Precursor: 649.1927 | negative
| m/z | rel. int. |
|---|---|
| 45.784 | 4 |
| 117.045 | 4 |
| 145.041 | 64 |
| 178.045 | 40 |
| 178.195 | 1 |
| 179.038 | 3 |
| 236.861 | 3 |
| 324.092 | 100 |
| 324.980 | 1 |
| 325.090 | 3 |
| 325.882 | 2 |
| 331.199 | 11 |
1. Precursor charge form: [2M-H]-
2. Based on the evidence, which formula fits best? C16H15N5OS
3. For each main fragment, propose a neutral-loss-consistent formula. 324.092 C16H14N5OS-, 178.045 C8H8N3S-, 145.041 C8H5N2O-
4. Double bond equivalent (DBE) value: 12
5. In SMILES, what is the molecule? CCc1nc(NCc2ccc3[nH]c(=O)[nH]c3c2)c2ccsc2n1
6. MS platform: Bruker timsTOF Pro 2
7. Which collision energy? 40 eV
8. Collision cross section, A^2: 265.8
